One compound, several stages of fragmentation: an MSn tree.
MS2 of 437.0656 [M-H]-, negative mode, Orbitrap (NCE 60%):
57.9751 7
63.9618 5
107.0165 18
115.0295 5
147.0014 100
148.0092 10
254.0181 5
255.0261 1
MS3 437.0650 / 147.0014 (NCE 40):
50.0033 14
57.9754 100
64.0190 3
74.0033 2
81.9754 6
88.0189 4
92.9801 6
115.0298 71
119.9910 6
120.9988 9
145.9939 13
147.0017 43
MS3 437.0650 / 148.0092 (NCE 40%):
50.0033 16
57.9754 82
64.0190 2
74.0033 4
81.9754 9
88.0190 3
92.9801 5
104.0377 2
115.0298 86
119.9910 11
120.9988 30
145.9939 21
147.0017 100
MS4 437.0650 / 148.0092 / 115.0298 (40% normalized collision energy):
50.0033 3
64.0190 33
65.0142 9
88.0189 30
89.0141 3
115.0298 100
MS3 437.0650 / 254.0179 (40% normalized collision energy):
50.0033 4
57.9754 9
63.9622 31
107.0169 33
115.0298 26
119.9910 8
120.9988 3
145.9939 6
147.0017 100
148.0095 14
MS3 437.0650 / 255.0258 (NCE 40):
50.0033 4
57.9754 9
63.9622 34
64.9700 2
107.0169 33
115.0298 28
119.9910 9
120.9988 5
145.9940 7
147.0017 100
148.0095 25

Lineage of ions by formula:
C19H21N2O4S3-, minus C12H18O4S2 gives C7H3N2S-
C19H21N2O4S3-, minus C12H17O4S2 gives C7H4N2S-, minus HS gives C7H3N2-
C19H21N2O4S3-, minus C9H11O2S gives C10H10N2O2S2-
C19H21N2O4S3-, minus C9H10O2S gives C10H11N2O2S2-
FORMULA	C19H22N2O4S3
SMILES	CCCS(=O)(=O)c1nc2ccc(NS(=O)(=O)Cc3cc(C)ccc3C)cc2s1
NAME	1-(2,5-DIMETHYLPHENYL)-N-[2-(PROPANE-1-SULFONYL)-1,3-BENZOTHIAZOL-6-YL]METHANESULFONAMIDE
